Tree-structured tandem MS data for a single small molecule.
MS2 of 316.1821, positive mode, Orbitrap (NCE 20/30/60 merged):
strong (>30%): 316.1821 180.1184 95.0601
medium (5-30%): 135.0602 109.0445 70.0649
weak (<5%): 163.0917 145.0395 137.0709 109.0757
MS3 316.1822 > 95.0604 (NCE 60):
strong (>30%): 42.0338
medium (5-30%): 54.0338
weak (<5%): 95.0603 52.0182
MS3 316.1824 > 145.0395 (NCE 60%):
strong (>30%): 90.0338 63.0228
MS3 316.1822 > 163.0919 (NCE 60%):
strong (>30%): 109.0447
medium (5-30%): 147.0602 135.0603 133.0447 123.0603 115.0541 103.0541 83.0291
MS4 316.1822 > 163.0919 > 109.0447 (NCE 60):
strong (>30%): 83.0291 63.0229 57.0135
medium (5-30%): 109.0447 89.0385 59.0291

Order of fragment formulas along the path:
C18H23FN3O+ -(C13H16FNO)-> C5H7N2+
C18H23FN3O+ -(C10H18FN)-> C8H5N2O+
C18H23FN3O+ -(C7H11N3O)-> C11H12F+ -(C4H6)-> C7H6F+
Precursor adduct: [M+H]+. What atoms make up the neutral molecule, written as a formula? C18H22FN3O. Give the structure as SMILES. C(Cc1cnn(C)c1)C(=O)N1CCCC1Cc1cccc(F)c1.
